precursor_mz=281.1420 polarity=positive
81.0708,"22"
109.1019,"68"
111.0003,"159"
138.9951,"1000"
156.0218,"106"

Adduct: [M+H]+
Neutral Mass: 280.1342
Formula: C15H21ClN2O
Precursor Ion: C15H22ClN2O+
Fragments: 156.0218 C7H7ClNO+; 138.9951 C7H4ClO+; 111.0003 C6H4Cl+
Smiles: NC1(CNC(=O)c2ccccc2Cl)CCCCCC1
Name: N-[(1-aminocycloheptyl)methyl]-2-chlorobenzamide
Instrument: Bruker timsTOF Pro 2
Collision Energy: 40 eV
Ccs: 166.6
